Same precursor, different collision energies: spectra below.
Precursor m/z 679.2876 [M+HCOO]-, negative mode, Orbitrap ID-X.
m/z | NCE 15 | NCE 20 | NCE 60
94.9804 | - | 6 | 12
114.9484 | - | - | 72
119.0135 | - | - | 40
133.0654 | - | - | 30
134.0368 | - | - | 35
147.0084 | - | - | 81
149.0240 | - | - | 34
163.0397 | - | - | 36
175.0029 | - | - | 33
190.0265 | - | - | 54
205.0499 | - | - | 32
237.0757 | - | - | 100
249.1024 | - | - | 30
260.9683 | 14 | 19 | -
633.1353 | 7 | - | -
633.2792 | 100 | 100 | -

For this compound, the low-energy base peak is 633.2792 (C35H41N2O9-) and the high-energy base peak is 237.0757 (C12H13O5-).
Question: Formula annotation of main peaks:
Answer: 633.2792 C35H41N2O9-, 249.1024 C16H13N2O-, 237.0757 C12H13O5-, 205.0499 C11H9O4-, 163.0397 C9H7O3-, 149.0240 C8H5O3-, 134.0368 C8H6O2-, 133.0654 C9H9O-
Question: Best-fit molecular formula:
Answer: C35H42N2O9
Question: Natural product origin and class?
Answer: Alkaloids; Tryptophan alkaloids; Yohimbine-like alkaloids
Question: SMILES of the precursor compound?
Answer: COC(=O)C1C2CC3c4[nH]c5cc(OC)ccc5c4CCN3CC2CC(OC(=O)C=Cc2cc(OC)c(OC)c(OC)c2)C1OC
Question: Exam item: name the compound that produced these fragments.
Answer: rescinnamine
Question: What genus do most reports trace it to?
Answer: Rauvolfia
